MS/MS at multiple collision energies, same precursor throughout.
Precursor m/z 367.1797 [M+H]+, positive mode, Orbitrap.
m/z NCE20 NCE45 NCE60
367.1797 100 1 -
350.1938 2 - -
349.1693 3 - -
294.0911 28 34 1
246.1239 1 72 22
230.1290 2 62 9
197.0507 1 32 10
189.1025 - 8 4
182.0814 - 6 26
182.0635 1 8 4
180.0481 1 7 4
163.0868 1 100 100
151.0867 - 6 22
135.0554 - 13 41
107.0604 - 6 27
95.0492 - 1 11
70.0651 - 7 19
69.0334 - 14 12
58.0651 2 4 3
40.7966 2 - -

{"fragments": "294.0911 C13H16N3O3S+; 230.1290 C13H16N3O+; 197.0507 C9H11NO2S+; 70.0651 C4H8N+", "formula": "C17H26N4O3S", "smiles": "CCn1c(C)c(-c2nc(C3CC3)no2)c(S(=O)(=O)NCC(C)C)c1C", "name": "4-(3-CYCLOPROPYL-1,2,4-OXADIAZOL-5-YL)-1-ETHYL-2,5-DIMETHYL-N-(2-METHYLPROPYL)-1H-PYRROLE-3-SULFONAMIDE"}
